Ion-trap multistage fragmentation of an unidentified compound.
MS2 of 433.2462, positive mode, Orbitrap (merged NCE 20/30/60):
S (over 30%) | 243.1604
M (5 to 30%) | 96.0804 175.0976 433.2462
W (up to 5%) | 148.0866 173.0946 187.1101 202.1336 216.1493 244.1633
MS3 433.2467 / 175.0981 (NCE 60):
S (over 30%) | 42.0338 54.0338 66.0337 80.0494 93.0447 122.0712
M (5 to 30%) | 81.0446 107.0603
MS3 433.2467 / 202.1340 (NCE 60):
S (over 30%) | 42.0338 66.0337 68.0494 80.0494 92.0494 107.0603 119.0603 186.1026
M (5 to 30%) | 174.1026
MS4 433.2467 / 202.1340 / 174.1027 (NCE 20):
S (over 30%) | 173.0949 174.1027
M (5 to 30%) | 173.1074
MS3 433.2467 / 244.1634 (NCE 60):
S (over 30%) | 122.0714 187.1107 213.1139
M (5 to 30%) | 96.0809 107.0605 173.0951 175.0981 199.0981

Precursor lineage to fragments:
C23H29N8O+, minus C14H18N4O gives C9H11N4+
C23H29N8O+, minus C11H13N5O gives C12H16N3+, minus C2H4 gives C10H12N3+
Name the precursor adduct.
[M+H]+
Write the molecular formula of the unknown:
C23H28N8O
Which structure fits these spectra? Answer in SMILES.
N1(c2cc(C)nc3cc(C)nn23)CCC(COc2cc(-n3nc(C)cc3C)ncn2)CC1
